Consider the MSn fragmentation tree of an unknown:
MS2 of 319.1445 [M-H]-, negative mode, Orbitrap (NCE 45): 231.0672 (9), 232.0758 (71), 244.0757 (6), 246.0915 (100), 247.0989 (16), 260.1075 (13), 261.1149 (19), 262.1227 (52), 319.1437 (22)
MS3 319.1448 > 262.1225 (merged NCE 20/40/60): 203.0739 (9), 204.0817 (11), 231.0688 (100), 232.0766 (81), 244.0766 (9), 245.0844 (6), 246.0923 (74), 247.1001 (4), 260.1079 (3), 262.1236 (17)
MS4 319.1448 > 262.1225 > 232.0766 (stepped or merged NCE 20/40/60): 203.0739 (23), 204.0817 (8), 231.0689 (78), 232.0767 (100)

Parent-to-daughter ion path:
C20H19N2O2- -(C2H3NO)-> C18H16NO- -(C2H6)-> C16H10NO-
1. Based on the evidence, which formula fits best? C20H20N2O2
2. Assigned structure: COc1cccc(-c2[nH]c3ccccc3c2C2CCC(=O)N2C)c1
